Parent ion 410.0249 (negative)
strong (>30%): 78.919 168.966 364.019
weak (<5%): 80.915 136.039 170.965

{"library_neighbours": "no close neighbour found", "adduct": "[M+HCOO]-", "formula": "C16H16BrNO4", "diagnostic_ions": "78.919 = bromide", "rdbe": "9", "smiles": "COC(=O)c1cc(CNC(=O)Cc2ccc(Br)cc2)oc1C", "instrument": "Bruker timsTOF Pro 2", "collision_energy": "stepped 20/40/60 eV", "ccs": "191.3"}
